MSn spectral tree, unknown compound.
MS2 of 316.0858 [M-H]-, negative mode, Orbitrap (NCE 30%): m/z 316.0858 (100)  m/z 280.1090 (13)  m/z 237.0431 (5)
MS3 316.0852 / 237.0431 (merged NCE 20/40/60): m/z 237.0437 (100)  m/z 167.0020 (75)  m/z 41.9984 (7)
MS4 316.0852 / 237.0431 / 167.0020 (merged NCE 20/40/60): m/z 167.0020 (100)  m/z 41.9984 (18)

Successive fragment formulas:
C16H15ClN3O2-, minus C5H5N gives C11H10ClN2O2-, minus C4H6O gives C7H4ClN2O-
Which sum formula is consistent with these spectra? C16H16ClN3O2. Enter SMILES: C(CC)C(=O)Nc1ccc(Cl)c(NC(=O)c2ccncc2)c1.
